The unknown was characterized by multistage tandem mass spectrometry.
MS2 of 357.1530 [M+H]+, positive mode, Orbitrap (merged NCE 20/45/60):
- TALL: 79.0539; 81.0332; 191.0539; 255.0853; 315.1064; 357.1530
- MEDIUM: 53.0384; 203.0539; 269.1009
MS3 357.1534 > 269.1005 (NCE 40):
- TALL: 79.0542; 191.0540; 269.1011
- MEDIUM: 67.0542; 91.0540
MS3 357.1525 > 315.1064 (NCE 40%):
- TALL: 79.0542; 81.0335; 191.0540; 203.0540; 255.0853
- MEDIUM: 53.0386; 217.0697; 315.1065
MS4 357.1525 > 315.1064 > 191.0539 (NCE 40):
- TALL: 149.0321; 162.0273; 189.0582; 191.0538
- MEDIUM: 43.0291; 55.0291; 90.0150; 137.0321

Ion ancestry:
C16H20F3N4O2+ -(C4H8O2)-> C12H12F3N4+
C16H20F3N4O2+ -(C3H6)-> C13H14F3N4O2+ -(C7H8O2)-> C6H6F3N4+
Q: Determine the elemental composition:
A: C16H19F3N4O2
Q: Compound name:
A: Ketohexokinase inhibitor 1
Q: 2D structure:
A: CC1CCN1c1nc(N2CC3C(CC(=O)O)C3C2)cc(C(F)(F)F)n1
